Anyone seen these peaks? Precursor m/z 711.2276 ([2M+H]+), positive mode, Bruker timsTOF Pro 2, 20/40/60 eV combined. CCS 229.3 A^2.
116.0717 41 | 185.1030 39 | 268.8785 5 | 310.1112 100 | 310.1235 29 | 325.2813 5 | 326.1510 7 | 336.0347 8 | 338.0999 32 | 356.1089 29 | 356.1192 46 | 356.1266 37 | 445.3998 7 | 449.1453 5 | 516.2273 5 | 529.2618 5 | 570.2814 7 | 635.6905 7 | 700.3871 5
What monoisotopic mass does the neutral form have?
355.1090
From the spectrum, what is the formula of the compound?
C16H21NO6S
Exercise: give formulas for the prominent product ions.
310.1112 C15H20NO4S+, 116.0717 C5H10NO2+
Contained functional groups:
carboxylic acid; amide; sulfone; benzene ring; pyrrolidine
Structure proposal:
CS(=O)(=O)c1ccc(OCCCC(=O)N2CCCC2C(=O)O)cc1
